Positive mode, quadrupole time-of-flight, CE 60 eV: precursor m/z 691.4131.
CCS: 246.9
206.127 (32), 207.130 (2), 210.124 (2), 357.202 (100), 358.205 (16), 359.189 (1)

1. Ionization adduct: [2M+Na]+
2. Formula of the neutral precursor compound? C16H26N6O2
3. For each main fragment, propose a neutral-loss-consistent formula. 357.202 C16H26N6NaO2+; 206.127 C9H17N3NaO+
4. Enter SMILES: Cn1cc(CCNC(=O)N2CCC(CN3CCNC3=O)CC2)cn1
5. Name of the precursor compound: N-[2-(1-methyl-1H-pyrazol-4-yl)ethyl]-4-[(2-oxoimidazolidin-1-yl)methyl]piperidine-1-carboxamide
